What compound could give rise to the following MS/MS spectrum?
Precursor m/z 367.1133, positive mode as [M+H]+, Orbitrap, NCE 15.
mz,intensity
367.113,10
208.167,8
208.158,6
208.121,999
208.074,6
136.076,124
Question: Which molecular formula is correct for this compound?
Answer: C17H19FN2O4S
Question: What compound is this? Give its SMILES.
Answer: CCNC(=O)CN(c1ccccc1OC)S(=O)(=O)c1ccc(F)cc1
